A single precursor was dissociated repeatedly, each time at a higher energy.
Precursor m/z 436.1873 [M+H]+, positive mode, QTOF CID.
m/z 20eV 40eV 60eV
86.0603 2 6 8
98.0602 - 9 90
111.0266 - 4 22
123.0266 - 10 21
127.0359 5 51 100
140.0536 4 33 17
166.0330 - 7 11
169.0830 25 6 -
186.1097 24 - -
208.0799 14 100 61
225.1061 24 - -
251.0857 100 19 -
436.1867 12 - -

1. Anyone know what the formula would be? C22H27F2N3O2S
2. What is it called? 1-[1-(2,4-difluorophenyl)butyl]-3-(4-oxo-4-{4H,5H,6H,7H-thieno[3,2-c]pyridin-5-yl}butyl)urea
3. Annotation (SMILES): CCCC(NC(=O)NCCCC(=O)N1CCc2sccc2C1)c1ccc(F)cc1F
